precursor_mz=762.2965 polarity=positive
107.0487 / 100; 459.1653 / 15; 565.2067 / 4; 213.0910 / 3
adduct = [M+NH4]+
formula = C37H44O16
fragments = 565.2067 C31H33O10+; 459.1653 C24H27O9+; 107.0487 C7H7O+
class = Carbohydrates and carbohydrate conjugates
smiles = CC(=O)OC(C)C(O)(Cc1ccc(O)cc1)C(=O)OC(C)C(O)(Cc1ccc(O)cc1)C(=O)OCc1ccc(OC2OC(CO)C(O)C(O)C2O)cc1
instrument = Orbitrap ID-X
collision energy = NCE 20
